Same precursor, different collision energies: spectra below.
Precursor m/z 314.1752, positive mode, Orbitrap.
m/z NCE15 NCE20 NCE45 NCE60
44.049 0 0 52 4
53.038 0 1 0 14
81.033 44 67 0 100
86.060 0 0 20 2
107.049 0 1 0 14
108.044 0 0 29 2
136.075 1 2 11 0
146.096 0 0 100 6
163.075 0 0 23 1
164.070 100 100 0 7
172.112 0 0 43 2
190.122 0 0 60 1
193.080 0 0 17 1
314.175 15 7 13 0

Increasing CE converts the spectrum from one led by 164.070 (C9H10NO2+) to one led by 81.033 (C5H5O+).
What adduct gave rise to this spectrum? [M+H]+. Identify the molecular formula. C19H23NO3. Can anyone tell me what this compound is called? 2-(4-cyclohexylphenoxy)-N-(2-furylmethyl)acetamide. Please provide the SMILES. C(NC(=O)COc1ccc(C2CCCCC2)cc1)c1ccco1.
